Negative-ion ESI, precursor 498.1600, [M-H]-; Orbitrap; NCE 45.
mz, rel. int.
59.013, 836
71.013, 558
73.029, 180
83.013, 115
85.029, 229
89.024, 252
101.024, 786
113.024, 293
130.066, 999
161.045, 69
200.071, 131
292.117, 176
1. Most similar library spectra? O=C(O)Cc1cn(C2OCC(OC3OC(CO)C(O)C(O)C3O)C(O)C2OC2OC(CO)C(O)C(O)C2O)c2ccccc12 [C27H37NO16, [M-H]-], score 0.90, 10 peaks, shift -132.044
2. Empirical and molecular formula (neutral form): C22H29NO12
3. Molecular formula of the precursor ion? C22H28NO12-
4. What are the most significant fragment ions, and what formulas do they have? 130.066 C9H8N-; 101.024 C4H5O3-; 59.013 C2H3O2-
5. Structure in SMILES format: O=C(O)Cc1cn(C2OC(CO)C(O)C(O)C2OC2OC(CO)C(O)C(O)C2O)c2ccccc12
